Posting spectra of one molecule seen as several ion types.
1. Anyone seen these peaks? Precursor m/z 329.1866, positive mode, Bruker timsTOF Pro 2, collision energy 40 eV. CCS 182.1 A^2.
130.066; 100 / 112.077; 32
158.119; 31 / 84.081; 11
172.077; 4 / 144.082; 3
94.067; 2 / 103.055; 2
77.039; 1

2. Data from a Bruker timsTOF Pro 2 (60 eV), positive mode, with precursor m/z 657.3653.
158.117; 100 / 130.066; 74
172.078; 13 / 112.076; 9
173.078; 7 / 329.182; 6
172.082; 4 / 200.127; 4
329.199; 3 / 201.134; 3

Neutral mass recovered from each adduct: 328.1793 from 329.1866 as [M+H]+; 328.1790 from 657.3653 as [2M+H]+.
1. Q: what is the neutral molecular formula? C19H24N2O3
2. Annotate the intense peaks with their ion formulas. from the [M+H]+ precursor, 172.077 C11H10NO+; 158.119 C8H16NO2+; 130.066 C9H8N+; 112.077 C6H10NO+; 84.081 C5H10N+
3. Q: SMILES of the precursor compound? CCOC(=O)C1CCN(C(=O)CCc2c[nH]c3ccccc23)CC1
